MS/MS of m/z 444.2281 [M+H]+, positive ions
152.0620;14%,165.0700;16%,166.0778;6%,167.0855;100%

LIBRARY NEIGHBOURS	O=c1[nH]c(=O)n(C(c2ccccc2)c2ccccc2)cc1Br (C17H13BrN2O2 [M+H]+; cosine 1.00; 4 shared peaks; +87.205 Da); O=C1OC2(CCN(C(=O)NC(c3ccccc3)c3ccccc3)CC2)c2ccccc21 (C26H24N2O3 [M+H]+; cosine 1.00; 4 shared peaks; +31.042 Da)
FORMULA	C27H29N3O3
GROUPS	lactam, urea, benzene ring
SMILES	CCOc1ccc(N2CC(CNC(=O)NC(c3ccccc3)c3ccccc3)CC2=O)cc1
INSTRUMENT	Orbitrap ID-X
COLLISION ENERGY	NCE 60
